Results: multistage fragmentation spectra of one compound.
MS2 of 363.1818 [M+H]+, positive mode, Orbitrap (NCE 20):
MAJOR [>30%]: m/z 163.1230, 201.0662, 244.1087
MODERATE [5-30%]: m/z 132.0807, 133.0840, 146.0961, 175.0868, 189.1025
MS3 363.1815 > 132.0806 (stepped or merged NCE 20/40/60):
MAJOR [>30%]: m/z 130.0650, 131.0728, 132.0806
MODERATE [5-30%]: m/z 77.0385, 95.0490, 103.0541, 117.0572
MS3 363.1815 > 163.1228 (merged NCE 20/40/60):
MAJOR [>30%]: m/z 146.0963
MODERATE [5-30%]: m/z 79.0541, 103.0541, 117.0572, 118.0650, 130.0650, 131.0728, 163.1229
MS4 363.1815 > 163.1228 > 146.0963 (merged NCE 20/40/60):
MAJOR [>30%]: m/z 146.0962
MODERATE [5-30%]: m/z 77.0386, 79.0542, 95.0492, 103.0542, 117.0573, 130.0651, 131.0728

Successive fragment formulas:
C21H23N4O2+ -(C12H13N3O2)-> C9H10N+
C21H23N4O2+ -(C11H8N2O2)-> C10H15N2+ -(H3N)-> C10H12N+
Question: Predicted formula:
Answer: C21H22N4O2
Question: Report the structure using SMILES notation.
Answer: Cn1c(=O)ccc2ccc(NC(=O)NCCN3CCc4ccccc43)cc21
